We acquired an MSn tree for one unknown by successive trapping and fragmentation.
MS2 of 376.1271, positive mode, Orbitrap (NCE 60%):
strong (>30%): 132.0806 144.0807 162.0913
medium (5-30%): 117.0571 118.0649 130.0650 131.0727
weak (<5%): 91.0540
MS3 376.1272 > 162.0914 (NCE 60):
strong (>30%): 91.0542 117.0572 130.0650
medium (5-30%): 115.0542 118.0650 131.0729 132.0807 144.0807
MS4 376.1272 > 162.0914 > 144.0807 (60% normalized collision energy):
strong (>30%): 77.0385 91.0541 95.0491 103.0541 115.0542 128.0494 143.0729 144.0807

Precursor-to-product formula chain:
C19H17F3N3O2+ -(C9H5F3N2O)-> C10H12NO+ -(H2O)-> C10H10N+
Ion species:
[M+H]+
State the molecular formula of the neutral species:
C19H16F3N3O2
Inferred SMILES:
OCC1CN(Cc2nc(-c3cccc(C(F)(F)F)c3)no2)c2ccccc21
